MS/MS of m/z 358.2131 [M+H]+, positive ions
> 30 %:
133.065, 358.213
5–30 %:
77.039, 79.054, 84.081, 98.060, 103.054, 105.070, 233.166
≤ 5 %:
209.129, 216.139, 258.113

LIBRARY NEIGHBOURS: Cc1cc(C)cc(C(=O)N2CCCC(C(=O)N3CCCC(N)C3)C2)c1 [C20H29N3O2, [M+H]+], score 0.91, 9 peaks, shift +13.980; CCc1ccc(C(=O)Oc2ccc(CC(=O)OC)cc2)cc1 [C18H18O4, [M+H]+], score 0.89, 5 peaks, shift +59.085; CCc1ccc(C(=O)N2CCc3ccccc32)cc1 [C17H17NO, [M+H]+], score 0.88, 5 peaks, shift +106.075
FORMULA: C20H27N3O3
SMILES: C1CCC(NC(=O)c2ccc(CC)cc2)CN1C(=O)C1CCCC(=O)N1
INSTRUMENT: Bruker timsTOF Pro 2
COLLISION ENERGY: stepped 20/40/60 eV
CCS: 187.6
